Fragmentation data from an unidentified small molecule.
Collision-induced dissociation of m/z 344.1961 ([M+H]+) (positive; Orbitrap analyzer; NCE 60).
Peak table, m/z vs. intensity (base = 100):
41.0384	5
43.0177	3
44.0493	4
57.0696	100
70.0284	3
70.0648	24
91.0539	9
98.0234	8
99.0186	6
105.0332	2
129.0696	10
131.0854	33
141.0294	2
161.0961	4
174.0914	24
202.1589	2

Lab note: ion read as [M+H]+, so M = 344.1961 - 1.0073 = 343.1888 Da.
Neutral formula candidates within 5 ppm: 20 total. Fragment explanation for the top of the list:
C13H26N7O2P +0.8 ppm, 99%
C19H25N3O3 -2.2 ppm, 100%
C12H22FN9O2 +2.3 ppm, 99%
m/z 141.0294: C5H5N2O3+ (C19H25N3O3); unassigned (C13H26N7O2P).
Scoring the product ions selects C19H25N3O3 (mass error -2.2 ppm, RDBE 9).
Sub-formulas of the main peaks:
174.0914 C11H12NO+, loss of C8H14N2O2
131.0854 C10H11+, loss of C9H15N3O3
129.0696 C10H9+, loss of C9H17N3O3
99.0186 C3H3N2O2+, loss of C16H23NO
98.0234 C4H4NO2+, loss of C15H22N2O
91.0539 C7H7+, loss of C12H19N3O3; benzyl/tropylium
70.0648 C4H8N+, loss of C15H18N2O3; pyrrolinium (proline/pyrrolidine immonium)
57.0696 C4H9+, loss of C15H17N3O3; butyl cation
41.0384 C3H5+, loss of C16H21N3O3
Which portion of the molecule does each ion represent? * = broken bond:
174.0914 *C(=O)N1CCCC1c1ccc(*)cc1
131.0854 *c1ccc(C(C)(C)C)cc1
99.0186 *C1NC(=O)NC1=O
70.0648 *C1CCCN1*
These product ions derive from c1cc(C2CCCN2C(=O)CC2NC(=O)NC2=O)ccc1C(C)(C)C, molecular formula C19H25N3O3.
